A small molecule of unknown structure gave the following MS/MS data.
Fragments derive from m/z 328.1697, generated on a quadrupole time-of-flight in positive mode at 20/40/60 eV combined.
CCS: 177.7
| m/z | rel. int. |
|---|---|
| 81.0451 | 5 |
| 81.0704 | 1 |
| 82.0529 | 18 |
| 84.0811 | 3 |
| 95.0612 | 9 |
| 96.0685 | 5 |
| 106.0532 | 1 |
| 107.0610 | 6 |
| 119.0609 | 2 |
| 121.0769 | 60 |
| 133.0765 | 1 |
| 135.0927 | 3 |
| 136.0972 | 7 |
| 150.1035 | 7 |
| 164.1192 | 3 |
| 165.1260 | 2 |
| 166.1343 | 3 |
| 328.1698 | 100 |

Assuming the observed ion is [M+H]+, M is 328.1697 - 1.0073 = 327.1624 Da.
Considering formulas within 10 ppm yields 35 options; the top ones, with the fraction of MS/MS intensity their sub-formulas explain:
C10H20F3N7O2 -1.9 ppm, 98%
C15H25N3O3S +2.3 ppm, 100%
C11H24F2N5O2P -3.5 ppm, 98%
C15H22FN3O4 +9.1 ppm, 100%
C12H21N7O4 -9.4 ppm, 100%
The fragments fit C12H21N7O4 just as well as C15H25N3O3S, but the true formula is C15H25N3O3S (+2.3 ppm, RDBE 5).
Observed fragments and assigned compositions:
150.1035 C8H12N3+, loss of C7H14O3S
121.0769 C7H9N2+, loss of C8H17NO3S
107.0610 C6H7N2+, loss of C9H19NO3S
95.0612 C5H7N2+, loss of C10H19NO3S
82.0529 C4H6N2+, loss of C11H20NO3S
Possible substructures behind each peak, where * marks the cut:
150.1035 *N(*)CC1CCc2nccn2C1
121.0769 *C1CCc2nccn2C1
107.0610 *CCc1nccn1C*
The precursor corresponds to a C15H25N3O3S species with structure n1ccn2c1CCC(CN(C)S(=O)(=O)CCC1CCCO1)C2.
Chiral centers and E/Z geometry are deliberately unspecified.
